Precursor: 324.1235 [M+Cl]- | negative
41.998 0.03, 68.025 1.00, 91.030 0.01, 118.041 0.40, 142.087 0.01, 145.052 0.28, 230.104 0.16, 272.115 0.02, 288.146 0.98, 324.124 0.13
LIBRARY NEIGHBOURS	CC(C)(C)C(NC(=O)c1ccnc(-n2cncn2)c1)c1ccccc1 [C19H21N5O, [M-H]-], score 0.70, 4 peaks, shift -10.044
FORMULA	C14H19N5O2
FRAGMENTS	288.146 C14H18N5O2-; 230.104 C11H12N5O-; 145.052 C7H5N4-; 68.025 C2H2N3-; 41.998 CNO-
DIAGNOSTIC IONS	41.998 = cyanate
RDBE	8
SMILES	n1cnn(-c2ccc(C(=O)NC(C)(C)C(C)(C)O)cn2)c1
INSTRUMENT	Orbitrap ID-X, MSn scans merged into one pseudo-MS2
COLLISION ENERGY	NCE 15/20/40/60 merged
